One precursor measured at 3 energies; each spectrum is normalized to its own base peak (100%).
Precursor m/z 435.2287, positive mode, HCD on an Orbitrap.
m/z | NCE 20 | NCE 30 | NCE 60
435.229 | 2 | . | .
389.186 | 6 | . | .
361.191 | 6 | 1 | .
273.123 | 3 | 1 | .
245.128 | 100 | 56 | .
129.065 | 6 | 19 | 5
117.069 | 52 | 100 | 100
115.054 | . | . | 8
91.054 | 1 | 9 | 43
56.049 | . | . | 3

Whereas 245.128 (C14H17N2O2+) is the most intense fragment under gentle conditions, 117.069 (C9H9+) prevails under harsh ones.
Anyone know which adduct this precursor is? [M+H-H2O]+. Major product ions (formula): 245.128 C14H17N2O2+, 129.065 C5H9N2O2+, 117.069 C9H9+, 91.054 C7H7+. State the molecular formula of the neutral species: C26H32N2O5. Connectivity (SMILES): CCOC(=O)C(CCc1ccccc1)NC(C)C(=O)N(CC(=O)O)C1Cc2ccccc2C1. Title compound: Delapril.
